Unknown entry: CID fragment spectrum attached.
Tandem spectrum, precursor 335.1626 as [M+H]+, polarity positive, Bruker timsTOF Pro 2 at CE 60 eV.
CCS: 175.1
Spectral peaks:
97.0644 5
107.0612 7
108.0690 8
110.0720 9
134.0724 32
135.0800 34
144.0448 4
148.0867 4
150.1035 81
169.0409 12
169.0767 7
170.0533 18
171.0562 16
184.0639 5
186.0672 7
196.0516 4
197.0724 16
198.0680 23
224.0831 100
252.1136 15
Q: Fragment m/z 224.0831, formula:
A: C13H10N3O+
Q: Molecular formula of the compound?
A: C18H18N6O
Q: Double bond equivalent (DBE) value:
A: 13
Q: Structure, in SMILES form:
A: Cn1cnnc1C1CCCN(c2ncnc3c2oc2ccccc23)C1
